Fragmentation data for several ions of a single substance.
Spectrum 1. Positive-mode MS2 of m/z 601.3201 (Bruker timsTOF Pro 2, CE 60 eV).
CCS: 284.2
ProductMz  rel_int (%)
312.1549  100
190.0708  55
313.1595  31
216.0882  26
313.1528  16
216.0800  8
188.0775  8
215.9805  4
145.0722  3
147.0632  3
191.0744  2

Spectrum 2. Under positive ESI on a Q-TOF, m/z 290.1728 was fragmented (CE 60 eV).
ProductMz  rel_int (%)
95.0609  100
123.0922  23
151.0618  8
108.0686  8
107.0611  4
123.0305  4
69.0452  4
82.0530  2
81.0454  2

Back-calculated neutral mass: 289.1654 from 601.3201 as [2M+Na]+, 289.1655 from 290.1728 as [M+H]+.
- Molecular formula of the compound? C13H19N7O
- What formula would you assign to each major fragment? from the [2M+Na]+ precursor, 312.1549 C13H19N7NaO+, 216.0882 C10H10N5O+, 190.0708 C6H9N5NaO+, 188.0775 C8H11N3NaO+
- Tentative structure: CCn1ccnc1C(C)NC(=O)c1nc2n(n1)CCCN2
